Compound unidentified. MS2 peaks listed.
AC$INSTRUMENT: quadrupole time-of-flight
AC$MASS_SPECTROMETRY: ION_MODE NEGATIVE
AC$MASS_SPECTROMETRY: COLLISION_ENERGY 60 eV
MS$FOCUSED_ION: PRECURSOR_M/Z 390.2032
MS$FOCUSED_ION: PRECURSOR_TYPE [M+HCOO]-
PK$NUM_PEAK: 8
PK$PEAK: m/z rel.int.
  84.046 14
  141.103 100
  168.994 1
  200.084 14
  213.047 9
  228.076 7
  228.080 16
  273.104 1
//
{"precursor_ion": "C20H28N3O5-", "formula": "C19H27N3O3", "smiles": "COc1cccc(C2CC(NC(=O)N3CCC(NC(C)=O)CC3)C2)c1"}
